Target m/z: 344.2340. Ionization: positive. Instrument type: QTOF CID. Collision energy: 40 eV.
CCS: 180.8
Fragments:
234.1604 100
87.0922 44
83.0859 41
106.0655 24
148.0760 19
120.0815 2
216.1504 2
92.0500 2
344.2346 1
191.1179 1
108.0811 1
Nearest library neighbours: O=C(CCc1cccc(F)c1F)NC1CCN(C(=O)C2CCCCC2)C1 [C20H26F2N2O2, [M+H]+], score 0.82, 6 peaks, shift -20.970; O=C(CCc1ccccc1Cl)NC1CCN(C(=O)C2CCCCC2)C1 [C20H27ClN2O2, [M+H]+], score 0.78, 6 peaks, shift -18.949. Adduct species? [M+H]+. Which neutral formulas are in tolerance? C17H30FN3O3 (-1.2 ppm), C20H29N3O2 (+2.2 ppm), C17H33ClF3N (+4.0 ppm), C15H30ClN7 (+4.7 ppm); 21 CHNOPSFCl formulas within 10 ppm. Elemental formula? C20H29N3O2. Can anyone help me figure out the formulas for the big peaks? 234.1604 C13H20N3O+, 148.0760 C9H10NO+, 106.0655 C7H8N+, 87.0922 C4H11N2+, 83.0859 C6H11+. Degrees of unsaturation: 8. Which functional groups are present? amide; pyridine; piperazine. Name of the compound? 1-(4-cyclohexanecarbonylpiperazin-1-yl)-3-(pyridin-3-yl)butan-1-one. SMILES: CC(CC(=O)N1CCN(C(=O)C2CCCCC2)CC1)c1cccnc1.
